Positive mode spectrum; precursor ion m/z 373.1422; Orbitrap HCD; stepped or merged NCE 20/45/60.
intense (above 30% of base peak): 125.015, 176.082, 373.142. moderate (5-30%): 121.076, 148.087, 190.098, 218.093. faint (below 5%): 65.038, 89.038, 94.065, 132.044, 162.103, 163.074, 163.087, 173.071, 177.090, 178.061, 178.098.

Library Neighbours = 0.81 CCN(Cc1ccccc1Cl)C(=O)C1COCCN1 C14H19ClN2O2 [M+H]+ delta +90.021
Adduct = [M+H]+
Candidate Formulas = C15H26ClFO7 (-0.5 ppm), C11H25ClN6O4S (+0.7 ppm), C19H21ClN4O2 (-1.0 ppm), C13H21F4N4O2P (+3.0 ppm); 53 CHNOPSFCl formulas within 5 ppm
Formula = C19H21ClN4O2
Fragments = 218.093 C11H12N3O2+, 190.098 C10H12N3O+, 176.082 C9H10N3O+, 148.087 C8H10N3+, 125.015 C7H6Cl+
Smiles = Cc1nc2cc(=O)[nH]n2c(C)c1CCC(=O)N(C)Cc1ccc(Cl)cc1
